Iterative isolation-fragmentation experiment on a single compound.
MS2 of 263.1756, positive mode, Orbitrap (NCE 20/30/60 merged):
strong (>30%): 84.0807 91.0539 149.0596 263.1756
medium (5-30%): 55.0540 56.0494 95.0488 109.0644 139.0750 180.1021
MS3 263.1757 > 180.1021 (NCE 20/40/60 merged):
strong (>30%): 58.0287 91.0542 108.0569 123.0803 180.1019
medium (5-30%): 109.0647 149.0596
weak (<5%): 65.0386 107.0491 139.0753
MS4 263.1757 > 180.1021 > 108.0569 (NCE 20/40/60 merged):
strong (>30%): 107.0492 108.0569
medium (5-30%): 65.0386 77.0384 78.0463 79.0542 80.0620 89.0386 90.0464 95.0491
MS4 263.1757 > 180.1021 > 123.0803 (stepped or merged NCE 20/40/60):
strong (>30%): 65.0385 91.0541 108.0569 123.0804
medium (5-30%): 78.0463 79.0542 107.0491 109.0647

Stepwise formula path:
C15H23N2O2+ -(C5H9N)-> C10H14NO2+ -(C3H6NO)-> C7H8O+
C15H23N2O2+ -(C5H9N)-> C10H14NO2+ -(C2H3NO)-> C8H11O+
Precursor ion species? [M+H]+. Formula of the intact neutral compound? C15H22N2O2. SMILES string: COc1cc(C(=O)N(C)C2CCNCC2)ccc1C.
